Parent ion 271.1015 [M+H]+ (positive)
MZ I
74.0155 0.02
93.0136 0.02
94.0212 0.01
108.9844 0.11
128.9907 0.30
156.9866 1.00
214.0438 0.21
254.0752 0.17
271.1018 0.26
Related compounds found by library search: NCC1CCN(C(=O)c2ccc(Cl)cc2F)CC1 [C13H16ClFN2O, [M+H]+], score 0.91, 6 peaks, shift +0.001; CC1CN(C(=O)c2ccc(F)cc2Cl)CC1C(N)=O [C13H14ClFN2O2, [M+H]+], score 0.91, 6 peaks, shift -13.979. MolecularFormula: C13H16ClFN2O. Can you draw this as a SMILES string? CC1CN(C(=O)c2c(F)cccc2Cl)CC(C)N1. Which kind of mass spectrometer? Bruker timsTOF Pro 2. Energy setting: stepped 20/40/60 eV. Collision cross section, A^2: 161.5.
